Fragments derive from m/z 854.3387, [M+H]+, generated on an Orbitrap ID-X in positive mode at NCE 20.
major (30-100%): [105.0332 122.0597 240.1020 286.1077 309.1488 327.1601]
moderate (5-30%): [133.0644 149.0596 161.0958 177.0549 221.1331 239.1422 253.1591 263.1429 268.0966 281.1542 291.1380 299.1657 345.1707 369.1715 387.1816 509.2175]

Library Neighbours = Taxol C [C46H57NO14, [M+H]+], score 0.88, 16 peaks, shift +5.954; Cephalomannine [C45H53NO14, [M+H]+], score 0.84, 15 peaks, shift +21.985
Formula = C47H51NO14
Fragments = 286.1077 C16H16NO4+; 268.0966 C16H14NO3+; 240.1020 C15H14NO2+; 122.0597 C7H8NO+; 105.0332 C7H5O+
